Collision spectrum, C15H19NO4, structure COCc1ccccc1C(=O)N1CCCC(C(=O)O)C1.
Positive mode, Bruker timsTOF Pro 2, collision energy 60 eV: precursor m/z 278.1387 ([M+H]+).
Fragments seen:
65.039  4 (C5H5+)
89.039  3 (C7H5+)
91.055  100 (C7H7+)
116.050  3 (C8H6N+)
117.058  3 (C8H7N+)
118.065  2 (C8H8N+)
119.049  13 (C8H7O+)
146.060  11 (C9H8NO+)
